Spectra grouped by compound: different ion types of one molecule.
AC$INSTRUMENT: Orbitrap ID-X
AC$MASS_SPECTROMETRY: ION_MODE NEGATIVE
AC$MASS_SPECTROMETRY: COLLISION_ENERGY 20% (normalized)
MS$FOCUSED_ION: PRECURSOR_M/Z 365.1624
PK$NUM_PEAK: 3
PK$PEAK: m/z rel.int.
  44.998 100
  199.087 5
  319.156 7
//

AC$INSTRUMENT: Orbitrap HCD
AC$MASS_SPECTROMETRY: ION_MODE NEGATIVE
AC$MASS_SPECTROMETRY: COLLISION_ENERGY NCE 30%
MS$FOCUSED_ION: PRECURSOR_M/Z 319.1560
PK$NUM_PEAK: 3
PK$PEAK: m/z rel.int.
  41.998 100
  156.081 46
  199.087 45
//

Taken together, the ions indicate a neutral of 320.1642 from 365.1624 as [M+HCOO]-; 320.1633 from 319.1560 as [M-H]-.
{"formula": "C19H20N4O", "fragments": "from the [M-H]- precursor, 41.998 CNO-", "smiles": "O=C(NCc1cccc2ccccc12)NC1CCn2nccc2C1"}
